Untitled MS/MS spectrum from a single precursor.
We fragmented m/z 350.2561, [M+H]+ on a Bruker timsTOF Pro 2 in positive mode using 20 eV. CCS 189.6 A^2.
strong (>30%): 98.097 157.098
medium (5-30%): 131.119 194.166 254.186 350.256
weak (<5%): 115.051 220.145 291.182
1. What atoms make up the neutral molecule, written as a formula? C18H31N5O2
2. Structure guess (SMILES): Cc1n[nH]c(C)c1C1CCCCCN1C(=O)NCCC(=O)NC(C)C
